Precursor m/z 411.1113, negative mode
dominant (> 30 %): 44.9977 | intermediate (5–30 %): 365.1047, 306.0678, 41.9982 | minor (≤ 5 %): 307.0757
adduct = [M+HCOO]-
formula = C21H19ClN2O2
class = Benzene and substituted derivatives / Diphenylmethanes
smiles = COc1ccc(Cc2ccc(NC(N)=O)cc2)cc1-c1cccc(Cl)c1
instrument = Orbitrap ID-X, MSn scans merged into one pseudo-MS2
collision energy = stepped or merged NCE 15/20/40/60
